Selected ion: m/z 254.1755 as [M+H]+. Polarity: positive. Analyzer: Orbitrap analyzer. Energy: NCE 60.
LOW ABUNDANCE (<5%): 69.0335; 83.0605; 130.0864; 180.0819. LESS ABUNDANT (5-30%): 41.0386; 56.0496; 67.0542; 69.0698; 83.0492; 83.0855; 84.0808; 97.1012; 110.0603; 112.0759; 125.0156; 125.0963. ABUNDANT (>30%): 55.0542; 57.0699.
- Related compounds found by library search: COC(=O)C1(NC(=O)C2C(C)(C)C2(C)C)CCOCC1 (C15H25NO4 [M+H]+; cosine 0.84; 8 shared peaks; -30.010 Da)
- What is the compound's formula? C14H23NO3
- Peak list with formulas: 125.0963 C8H13O+, 97.1012 C7H13+, 84.0808 C5H10N+, 83.0855 C6H11+, 69.0698 C5H9+, 67.0542 C5H7+, 57.0699 C4H9+, 55.0542 C4H7+
- Neutral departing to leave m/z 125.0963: C6H11NO2
- Functional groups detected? carboxylic acid, amide, piperidine
- Give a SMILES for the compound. CC1(C)C(C(=O)N2CCC(C(=O)O)CC2)C1(C)C
